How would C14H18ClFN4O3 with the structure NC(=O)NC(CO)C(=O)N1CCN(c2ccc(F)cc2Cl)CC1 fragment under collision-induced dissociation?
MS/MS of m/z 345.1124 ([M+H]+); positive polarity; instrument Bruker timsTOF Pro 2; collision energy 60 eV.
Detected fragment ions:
**INTENSE, >30%** 136.057 [C8H7FN+] 137.064 [C8H8FN+] 172.033 [C8H8ClFN+]
**MODERATE, 5-30%** 109.045 [C7H6F+] 110.052 144.002 [C6H4ClFN+] 158.018 [C7H6ClFN+] 215.075 [C10H13ClFN2+]
Collision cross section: 171.7
